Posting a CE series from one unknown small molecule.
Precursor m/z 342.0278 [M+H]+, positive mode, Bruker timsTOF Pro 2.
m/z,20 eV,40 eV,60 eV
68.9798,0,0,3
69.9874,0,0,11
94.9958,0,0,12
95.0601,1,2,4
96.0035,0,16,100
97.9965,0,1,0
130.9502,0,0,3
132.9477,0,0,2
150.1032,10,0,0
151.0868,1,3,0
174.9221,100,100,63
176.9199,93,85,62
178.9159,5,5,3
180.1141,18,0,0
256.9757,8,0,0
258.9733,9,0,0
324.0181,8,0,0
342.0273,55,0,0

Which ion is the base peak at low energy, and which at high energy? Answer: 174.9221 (C5H4BrS+) and 96.0035 (C5H4S+), respectively.
Note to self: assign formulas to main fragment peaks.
180.1141 C9H14N3O+; 174.9221 C5H4BrS+; 96.0035 C5H4S+; 94.9958 C5H3S+
Proposed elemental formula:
C13H16BrN3OS
Q: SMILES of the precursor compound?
Cn1ccnc1C1OCCC1NCc1ccc(Br)s1
